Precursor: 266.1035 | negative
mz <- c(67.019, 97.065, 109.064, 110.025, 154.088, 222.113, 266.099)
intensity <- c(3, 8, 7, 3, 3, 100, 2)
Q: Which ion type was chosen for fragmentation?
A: [M-H]-
Q: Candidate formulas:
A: C13H17NO5 (+0.4 ppm), C10H18FNO6 (-3.9 ppm), C11H14FN5O2 (-8.9 ppm), C11H16F3NO3 (+9.5 ppm), C17H17NS (+9.8 ppm); 14 CHNOPSFCl formulas within 10 ppm
Q: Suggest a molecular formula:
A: C13H17NO5
Q: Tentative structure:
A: O=C(O)c1ccc(C(=O)NCC2CCCCC2O)o1
Q: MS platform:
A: Bruker timsTOF Pro 2
Q: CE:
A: 20/40/60 eV combined
Q: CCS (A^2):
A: 169.6
